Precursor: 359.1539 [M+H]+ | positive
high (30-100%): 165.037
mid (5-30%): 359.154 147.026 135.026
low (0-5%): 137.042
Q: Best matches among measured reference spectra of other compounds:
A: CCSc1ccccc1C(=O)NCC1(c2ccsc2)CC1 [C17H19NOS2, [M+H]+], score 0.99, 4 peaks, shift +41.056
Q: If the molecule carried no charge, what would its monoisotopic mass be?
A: 358.1463
Q: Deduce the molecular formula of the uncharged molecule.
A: C18H22N4O2S
Q: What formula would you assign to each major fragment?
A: 165.037 C9H9OS+, 147.026 C9H7S+, 135.026 C8H7S+
Q: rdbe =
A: 10
Q: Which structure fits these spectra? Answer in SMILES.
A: CCSc1ccccc1C(=O)N1CCC(n2cc(NC(C)=O)cn2)C1
Q: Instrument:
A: Orbitrap ID-X
Q: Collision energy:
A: NCE 20%
